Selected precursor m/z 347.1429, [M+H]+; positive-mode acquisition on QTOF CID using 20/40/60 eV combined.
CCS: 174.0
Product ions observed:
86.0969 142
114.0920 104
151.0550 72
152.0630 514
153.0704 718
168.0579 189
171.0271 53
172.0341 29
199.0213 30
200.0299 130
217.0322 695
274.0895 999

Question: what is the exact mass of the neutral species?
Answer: 346.1351
Question: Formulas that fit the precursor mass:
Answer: C12H21F3N2O6 (+1.3 ppm), C18H22N2O3S (+1.5 ppm), C19H23O4P (+6.4 ppm); 78 CHNOPSFCl formulas within 10 ppm
Question: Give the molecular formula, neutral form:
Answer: C18H22N2O3S
Question: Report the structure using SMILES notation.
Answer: CN(C)C(=O)C(C)(C)NS(=O)(=O)c1ccccc1-c1ccccc1
Question: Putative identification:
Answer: 2-{[1,1'-biphenyl]-2-sulfonamido}-N,N,2-trimethylpropanamide
